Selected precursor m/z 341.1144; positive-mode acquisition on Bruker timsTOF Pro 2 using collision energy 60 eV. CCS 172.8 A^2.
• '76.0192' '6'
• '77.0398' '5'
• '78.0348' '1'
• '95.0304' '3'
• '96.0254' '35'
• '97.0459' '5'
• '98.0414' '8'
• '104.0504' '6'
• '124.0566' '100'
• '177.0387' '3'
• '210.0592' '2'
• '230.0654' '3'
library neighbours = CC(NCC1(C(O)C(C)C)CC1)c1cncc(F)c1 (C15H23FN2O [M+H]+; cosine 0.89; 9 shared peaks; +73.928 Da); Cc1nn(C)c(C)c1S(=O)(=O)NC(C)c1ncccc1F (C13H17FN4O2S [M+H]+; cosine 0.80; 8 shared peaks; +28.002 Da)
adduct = [M+H]+
formula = C14H12F4N6
fragments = 124.0566 C7H7FN+, 98.0414 C5H5FN+, 96.0254 C5H3FN+
rdbe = 10
smiles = N(CCc1ccc(F)cn1)c1cc(C)nc2nc(C(F)(F)F)nn12
